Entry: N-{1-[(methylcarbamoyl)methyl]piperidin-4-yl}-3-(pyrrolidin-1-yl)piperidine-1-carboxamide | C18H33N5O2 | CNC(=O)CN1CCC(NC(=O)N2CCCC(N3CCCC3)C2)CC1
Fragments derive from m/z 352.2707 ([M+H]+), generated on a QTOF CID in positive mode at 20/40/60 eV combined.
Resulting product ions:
```
- 352.271 | 256 "C18H34N5O2+"
- 198.124 | 734 "C9H16N3O2+"
- 155.155 | 350 "C9H19N2+"
- 139.087 | 999 "C7H11N2O+"
- 96.081 | 29 "C6H10N+"
- 84.081 | 159 "C5H10N+"
```
CCS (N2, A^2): 186.4
